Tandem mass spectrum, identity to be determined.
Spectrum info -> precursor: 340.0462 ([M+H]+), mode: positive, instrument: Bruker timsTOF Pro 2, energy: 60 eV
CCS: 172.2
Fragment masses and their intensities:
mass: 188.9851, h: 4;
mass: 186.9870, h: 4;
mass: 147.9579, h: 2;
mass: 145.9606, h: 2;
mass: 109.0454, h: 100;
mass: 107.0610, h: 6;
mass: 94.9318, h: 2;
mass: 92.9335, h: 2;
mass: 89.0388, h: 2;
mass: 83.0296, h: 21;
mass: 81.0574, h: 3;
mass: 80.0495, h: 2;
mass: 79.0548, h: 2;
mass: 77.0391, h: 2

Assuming [M+H]+, subtracting the adduct gives 340.0462 - 1.0073 = 339.0389 Da for the neutral.
The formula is C14H15BrFN3O (+2.0 ppm, RDBE 8).
Which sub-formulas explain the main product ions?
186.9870 C6H8BrN2+, loss of C8H8FNO
109.0454 C7H6F+, loss of C7H10BrN3O; fluorobenzyl
Which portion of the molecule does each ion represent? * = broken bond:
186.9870 *Cn1nc(C)c(Br)c1C
109.0454 *Cc1ccccc1F
Pretty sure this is c1cccc(F)c1CNC(=O)Cn1nc(C)c(Br)c1C - formula checks out as C14H15BrFN3O.
